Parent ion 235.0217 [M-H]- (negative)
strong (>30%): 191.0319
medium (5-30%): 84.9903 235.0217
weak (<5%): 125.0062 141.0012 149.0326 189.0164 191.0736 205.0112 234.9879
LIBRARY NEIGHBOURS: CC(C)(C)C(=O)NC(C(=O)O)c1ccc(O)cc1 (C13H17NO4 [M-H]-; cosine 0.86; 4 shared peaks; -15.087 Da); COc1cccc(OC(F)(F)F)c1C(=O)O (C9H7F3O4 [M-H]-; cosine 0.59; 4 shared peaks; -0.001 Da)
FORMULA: C9H7F3O4
NEUTRAL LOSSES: CO2 (carbon dioxide) to 191.0319
SMILES: O=C(O)C(O)c1cccc(OC(F)(F)F)c1
INSTRUMENT: Orbitrap ID-X
COLLISION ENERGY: NCE 15%
